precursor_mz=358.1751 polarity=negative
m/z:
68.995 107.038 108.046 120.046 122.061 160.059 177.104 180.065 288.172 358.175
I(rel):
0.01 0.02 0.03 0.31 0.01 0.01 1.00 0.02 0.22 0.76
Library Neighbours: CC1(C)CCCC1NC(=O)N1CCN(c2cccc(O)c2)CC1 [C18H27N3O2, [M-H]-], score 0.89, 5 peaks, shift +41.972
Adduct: [M-H]-
Formula: C17H24F3N3O2
Precursor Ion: C17H23F3N3O2-
Smiles: CCC(C)C(NC(=O)N1CCN(c2cccc(O)c2)CC1)C(F)(F)F
Name: 4-(3-hydroxyphenyl)-N-(1,1,1-trifluoro-3-methylpentan-2-yl)piperazine-1-carboxamide
Instrument: Bruker timsTOF Pro 2
Collision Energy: stepped 20/40/60 eV
Ccs: 185.1
